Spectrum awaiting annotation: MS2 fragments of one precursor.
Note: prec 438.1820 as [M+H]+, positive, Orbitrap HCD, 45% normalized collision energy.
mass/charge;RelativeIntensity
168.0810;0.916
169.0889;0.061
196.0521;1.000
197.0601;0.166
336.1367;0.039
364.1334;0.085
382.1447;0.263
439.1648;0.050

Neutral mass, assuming [M+H]+: 438.1820 - 1.0073 = 437.1747 Da.
Exam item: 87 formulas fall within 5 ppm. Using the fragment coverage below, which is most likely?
C19H25ClFN7O2 +1.1 ppm, 97%
C18H25FN7O3P +1.5 ppm, 97%
C27H23N3O3 +1.8 ppm, 97%
Fragment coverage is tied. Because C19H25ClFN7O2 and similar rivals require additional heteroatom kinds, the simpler C27H23N3O3 is chosen (+1.8 ppm; RDBE 18).
Product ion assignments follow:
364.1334 C25H18NO2+, loss of C2H6N2O
197.0601 C13H9O2+, loss of C14H15N3O
196.0521 C13H8O2+, loss of C14H16N3O
169.0889 C12H11N+, loss of C15H13N2O3
168.0810 C12H10N+, loss of C15H14N2O3
Observed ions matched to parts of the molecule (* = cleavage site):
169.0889 *Cc1cccc(-c2ccncc2)c1
168.0810 *Cc1cccc(-c2ccncc2)c1
Compound: CN(Cc1cccc(-c2ccncc2)c1)C(=O)Oc1ccc(-c2ccc(C(N)=O)cc2)cc1; Formula: C27H23N3O3
